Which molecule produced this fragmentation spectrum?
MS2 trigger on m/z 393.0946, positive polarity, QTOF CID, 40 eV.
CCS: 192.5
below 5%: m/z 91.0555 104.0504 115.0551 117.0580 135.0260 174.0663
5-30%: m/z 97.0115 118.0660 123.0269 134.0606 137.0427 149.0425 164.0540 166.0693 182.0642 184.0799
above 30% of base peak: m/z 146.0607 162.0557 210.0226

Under [M+H]+, neutral M equals 393.0946 - 1.0073 = 392.0873 Da.
10 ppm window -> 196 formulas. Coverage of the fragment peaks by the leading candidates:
C15H21FN2O5S2 -0.7 ppm, 100%
C18H12N6O5 +1.0 ppm, 100%
C13H15F3N6O3S -1.3 ppm, 100%
C15H13FN6O6 -1.9 ppm, 100%
C18H20N2O4S2 +2.2 ppm, 100%
Explained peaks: C18H20N2O4S2 ties C18H12N6O5. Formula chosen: C18H20N2O4S2 (+2.2 ppm, RDBE 10).
Reading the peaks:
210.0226 C9H8NO3S+, loss of C9H13NOS
184.0799 C9H14NOS+, loss of C9H7NO3S
146.0607 C9H8NO+, loss of C9H13NO3S2
137.0427 C8H9S+, loss of C10H12N2O4S
123.0269 C7H7S+, loss of C11H14N2O4S
118.0660 C8H8N+, loss of C10H13NO4S2
97.0115 C5H5S+, loss of C13H16N2O4S
Suggested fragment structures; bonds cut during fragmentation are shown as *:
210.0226 *S(=O)(=O)c1ccc2c(c1)CCC(=O)N2
184.0799 *N1CC(CO)C(c2ccsc2)C1
146.0607 *c1ccc2c(c1)CCC(=O)N2
97.0115 *C(*)c1ccsc1
Confirmed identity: 6-{[3-(hydroxymethyl)-4-(thiophen-3-yl)pyrrolidin-1-yl]sulfonyl}-1,2,3,4-tetrahydroquinolin-2-one, C18H20N2O4S2, O=C1CCc2cc(S(=O)(=O)N3CC(CO)C(c4ccsc4)C3)ccc2N1
